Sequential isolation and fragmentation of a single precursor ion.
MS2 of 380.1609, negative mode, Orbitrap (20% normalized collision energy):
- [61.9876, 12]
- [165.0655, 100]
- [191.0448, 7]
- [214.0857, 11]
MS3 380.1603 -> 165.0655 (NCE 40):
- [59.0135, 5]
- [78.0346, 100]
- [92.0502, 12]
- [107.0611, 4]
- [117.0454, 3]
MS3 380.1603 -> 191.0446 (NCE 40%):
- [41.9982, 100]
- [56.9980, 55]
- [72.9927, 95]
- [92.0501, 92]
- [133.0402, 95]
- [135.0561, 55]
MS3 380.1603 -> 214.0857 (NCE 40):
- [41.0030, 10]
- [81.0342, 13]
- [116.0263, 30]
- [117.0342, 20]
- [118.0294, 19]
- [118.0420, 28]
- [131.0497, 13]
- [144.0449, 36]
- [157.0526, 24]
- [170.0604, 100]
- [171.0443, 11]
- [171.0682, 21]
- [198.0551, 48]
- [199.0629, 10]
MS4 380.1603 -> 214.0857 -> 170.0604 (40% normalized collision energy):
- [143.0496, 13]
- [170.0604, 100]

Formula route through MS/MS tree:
C21H22N3O4- -(C8H10N2O2)-> C13H12NO2- -(C2H4O)-> C11H8NO-
1. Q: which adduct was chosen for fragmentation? [M-H]-
2. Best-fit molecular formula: C21H23N3O4
3. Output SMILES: COc1ccc(C2C(C(=O)NCc3ccncc3)OCC(=O)N2C2CC2)cc1
